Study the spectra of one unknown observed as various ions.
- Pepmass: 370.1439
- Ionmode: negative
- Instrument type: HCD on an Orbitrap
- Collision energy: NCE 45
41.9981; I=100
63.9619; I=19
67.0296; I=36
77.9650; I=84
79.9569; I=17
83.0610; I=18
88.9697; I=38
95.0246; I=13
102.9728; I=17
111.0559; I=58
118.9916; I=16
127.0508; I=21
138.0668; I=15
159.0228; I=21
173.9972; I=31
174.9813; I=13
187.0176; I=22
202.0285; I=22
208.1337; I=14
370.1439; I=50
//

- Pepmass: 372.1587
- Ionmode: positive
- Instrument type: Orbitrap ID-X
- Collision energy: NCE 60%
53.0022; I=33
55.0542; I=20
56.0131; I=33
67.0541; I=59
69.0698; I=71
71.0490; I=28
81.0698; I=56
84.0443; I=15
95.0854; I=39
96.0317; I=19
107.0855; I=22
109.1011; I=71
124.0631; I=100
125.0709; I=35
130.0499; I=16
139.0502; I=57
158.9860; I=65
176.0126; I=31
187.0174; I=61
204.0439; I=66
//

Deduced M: 371.1512 from 370.1439 as [M-H]-; 371.1514 from 372.1587 as [M+H]+.
1. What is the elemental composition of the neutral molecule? C16H25N3O5S
2. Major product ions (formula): from the [M+H]+ precursor, 204.0439 C6H10N3O3S+, 158.9860 C4H3N2O3S+, 124.0631 C6H8N2O+, 109.1011 C8H13+, 69.0698 C5H9+
3. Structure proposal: O1CCC(CC(=O)NS(=O)(=O)c2cnn3c2OCCC3)CC1C(C)C
